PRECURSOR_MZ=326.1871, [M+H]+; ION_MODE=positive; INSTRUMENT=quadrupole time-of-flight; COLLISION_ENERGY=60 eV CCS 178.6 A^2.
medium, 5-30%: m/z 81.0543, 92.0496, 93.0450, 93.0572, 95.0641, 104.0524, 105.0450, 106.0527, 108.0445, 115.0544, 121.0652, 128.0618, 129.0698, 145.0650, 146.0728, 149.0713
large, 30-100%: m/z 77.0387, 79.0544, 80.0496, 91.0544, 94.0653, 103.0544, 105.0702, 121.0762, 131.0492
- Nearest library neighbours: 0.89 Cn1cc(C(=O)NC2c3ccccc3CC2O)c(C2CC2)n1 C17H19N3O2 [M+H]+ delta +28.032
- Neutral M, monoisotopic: 325.1790
- Suggest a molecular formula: C19H23N3O2
- Groups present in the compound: amide, methoxy, benzene ring, pyrazole
- Report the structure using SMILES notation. C1CC1c1nn(C)cc1C(=O)NCC1(c2ccccc2OC)CC1
